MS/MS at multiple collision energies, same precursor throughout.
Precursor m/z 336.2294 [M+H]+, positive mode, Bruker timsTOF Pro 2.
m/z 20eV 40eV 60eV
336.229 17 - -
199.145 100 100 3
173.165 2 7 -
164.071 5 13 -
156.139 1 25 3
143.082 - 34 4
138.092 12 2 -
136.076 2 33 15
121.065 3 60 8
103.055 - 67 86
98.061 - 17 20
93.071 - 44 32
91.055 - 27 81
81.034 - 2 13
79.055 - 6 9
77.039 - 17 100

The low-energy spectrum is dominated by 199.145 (C10H19N2O2+), the high-energy spectrum by 77.039 (C6H5+).
FRAGMENTS	199.145 C10H19N2O2+; 164.071 C9H10NO2+; 156.139 C9H18NO+; 143.082 C6H11N2O2+; 138.092 C8H12NO+; 136.076 C8H10NO+; 121.065 C8H9O+; 103.055 C8H7+
FORMULA	C18H29N3O3
SMILES	C(C)(C)CN1CCOC(CNC(=O)N2CCCC2c2ccco2)C1
